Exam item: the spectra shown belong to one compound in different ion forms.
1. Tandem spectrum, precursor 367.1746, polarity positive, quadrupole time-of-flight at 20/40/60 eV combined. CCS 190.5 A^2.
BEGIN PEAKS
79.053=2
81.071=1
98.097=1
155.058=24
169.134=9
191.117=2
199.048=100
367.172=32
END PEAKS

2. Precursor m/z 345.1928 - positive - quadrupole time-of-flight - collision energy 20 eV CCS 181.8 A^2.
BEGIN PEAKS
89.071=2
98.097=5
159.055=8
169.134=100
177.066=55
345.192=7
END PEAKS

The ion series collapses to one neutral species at 344.1854 from 367.1746 as [M+Na]+, 344.1855 from 345.1928 as [M+H]+.
State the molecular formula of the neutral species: C18H24N4O3. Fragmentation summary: from the [M+Na]+ precursor, 199.048 C9H8N2NaO2+; 169.134 C9H17N2O+; 155.058 C8H8N2Na+. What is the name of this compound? 4-[(ethylcarbamoyl)amino]cyclohexyl 7-methylimidazo[1,2-a]pyridine-2-carboxylate. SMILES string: c12cc(C)ccn1cc(C(=O)OC1CCC(NC(=O)NCC)CC1)n2.
